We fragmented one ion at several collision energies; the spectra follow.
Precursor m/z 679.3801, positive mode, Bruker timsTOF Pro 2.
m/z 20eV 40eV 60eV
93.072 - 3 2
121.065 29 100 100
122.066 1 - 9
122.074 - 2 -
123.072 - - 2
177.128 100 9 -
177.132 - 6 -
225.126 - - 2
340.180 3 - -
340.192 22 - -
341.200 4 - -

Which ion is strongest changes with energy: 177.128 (C12H17O+) at the low end, 121.065 (C8H9O+) at the high end.
Q: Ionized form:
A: [2M+H]+
Q: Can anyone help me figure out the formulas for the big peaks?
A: 177.128 C12H17O+; 121.065 C8H9O+
Q: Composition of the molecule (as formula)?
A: C18H29NO3S
Q: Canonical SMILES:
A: CC(NCC1CCS(=O)(=O)CC1)c1ccc(OC(C)(C)C)cc1
Q: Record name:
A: 4-[({1-[4-(tert-butoxy)phenyl]ethyl}amino)methyl]-1lambda6-thiane-1,1-dione
